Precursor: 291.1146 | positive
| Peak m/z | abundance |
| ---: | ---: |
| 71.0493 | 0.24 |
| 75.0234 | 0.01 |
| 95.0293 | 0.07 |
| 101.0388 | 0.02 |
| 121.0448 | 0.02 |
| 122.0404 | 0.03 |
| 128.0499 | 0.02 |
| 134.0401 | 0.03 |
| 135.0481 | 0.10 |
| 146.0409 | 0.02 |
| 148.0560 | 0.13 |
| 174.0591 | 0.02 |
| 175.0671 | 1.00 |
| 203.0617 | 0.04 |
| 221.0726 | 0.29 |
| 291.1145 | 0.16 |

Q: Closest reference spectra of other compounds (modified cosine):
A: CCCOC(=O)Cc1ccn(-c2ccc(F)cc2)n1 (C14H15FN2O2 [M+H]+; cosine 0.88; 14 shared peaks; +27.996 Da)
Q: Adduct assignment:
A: [M+H]+
Q: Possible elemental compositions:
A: C10H18F4N2OS (-0.9 ppm), C15H15FN2O3 (+2.3 ppm), C10H19ClN6S (-2.5 ppm), C10H15F5N2O2 (+6.7 ppm); 40 CHNOPSFCl formulas within 10 ppm
Q: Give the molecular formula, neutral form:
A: C15H15FN2O3
Q: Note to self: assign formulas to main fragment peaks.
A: 221.0726 C11H10FN2O2+; 203.0617 C11H8FN2O+; 175.0671 C10H8FN2+; 95.0293 C6H4F+; 71.0493 C4H7O+
Q: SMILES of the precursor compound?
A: O=C(Cc1ccn(-c2ccc(F)cc2)n1)OC1CCOC1
Q: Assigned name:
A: oxolan-3-yl 2-[1-(4-fluorophenyl)-1H-pyrazol-3-yl]acetate
Q: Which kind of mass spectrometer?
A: Bruker timsTOF Pro 2
Q: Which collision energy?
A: 20/40/60 eV combined
Q: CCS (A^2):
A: 163.5
